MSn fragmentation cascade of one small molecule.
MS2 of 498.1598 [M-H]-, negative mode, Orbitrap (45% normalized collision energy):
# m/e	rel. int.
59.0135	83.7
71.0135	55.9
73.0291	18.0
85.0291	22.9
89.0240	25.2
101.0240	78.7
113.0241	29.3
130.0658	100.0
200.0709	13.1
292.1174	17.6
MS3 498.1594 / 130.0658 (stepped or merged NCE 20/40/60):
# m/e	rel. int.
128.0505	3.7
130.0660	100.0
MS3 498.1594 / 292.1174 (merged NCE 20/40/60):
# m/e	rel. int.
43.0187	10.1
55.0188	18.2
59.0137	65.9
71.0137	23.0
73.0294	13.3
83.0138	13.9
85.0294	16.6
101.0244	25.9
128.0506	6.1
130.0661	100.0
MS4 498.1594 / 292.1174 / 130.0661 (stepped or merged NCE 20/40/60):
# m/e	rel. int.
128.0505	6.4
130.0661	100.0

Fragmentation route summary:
C22H28NO12-, minus C13H20O12 gives C9H8N-
C22H28NO12-, minus C7H10O7 gives C15H18NO5-, minus C6H10O5 gives C9H8N-
Question: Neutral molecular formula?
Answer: C22H29NO12
Question: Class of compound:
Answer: 1-pyranosylindoles
Question: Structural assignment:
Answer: O=C(O)Cc1cn(C2OC(CO)C(O)C(O)C2OC2OC(CO)C(O)C(O)C2O)c2ccccc12
